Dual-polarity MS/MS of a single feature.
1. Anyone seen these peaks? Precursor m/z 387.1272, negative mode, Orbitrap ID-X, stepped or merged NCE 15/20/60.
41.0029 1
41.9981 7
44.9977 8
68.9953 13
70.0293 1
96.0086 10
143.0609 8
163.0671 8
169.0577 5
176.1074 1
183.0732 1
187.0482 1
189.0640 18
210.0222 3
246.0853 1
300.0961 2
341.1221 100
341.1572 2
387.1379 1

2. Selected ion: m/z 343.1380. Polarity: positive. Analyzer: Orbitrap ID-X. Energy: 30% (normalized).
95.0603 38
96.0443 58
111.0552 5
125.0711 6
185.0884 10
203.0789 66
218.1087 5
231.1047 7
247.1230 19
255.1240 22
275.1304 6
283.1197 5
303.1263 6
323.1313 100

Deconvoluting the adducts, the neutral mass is 342.1290 from 387.1272 as [M+HCOO]-, 342.1307 from 343.1380 as [M+H]+.
Formula: C15H17F3N4O2
Fragments: from the [M+HCOO]- precursor, 341.1221 C15H16F3N4O2-; 189.0640 C8H8F3N2-; 163.0671 C9H8FN2-; 143.0609 C9H7N2-; 68.9953 CF3-
Smiles: Cc1cc(CNC(=O)Cn2nc(C(F)(F)F)c3c2CCCC3)on1
